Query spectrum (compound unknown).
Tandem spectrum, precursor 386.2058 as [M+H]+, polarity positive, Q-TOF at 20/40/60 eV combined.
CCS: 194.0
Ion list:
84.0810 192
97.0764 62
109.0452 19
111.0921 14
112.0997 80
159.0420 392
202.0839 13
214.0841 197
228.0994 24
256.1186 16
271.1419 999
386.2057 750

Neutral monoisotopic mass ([M+H]+): 386.2058 - 1.0073 = 385.1985 Da
Taking C19H26F3N3O2 from the 62 candidates at 10 ppm (+2.1 ppm error, RDBE 7).
Assign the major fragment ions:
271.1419 C14H18F3N2+, loss of C5H9NO2
214.0841 C11H11F3N+, loss of C8H16N2O2
159.0420 C8H6F3+, loss of C11H21N3O2
112.0997 C6H12N2+, loss of C13H15F3NO2
84.0810 C5H10N+, loss of C14H17F3N2O2
Candidate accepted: CC(C(=O)N1CCOCC1)N1CCN(Cc2ccc(C(F)(F)F)cc2)CC1, C19H26F3N3O2.
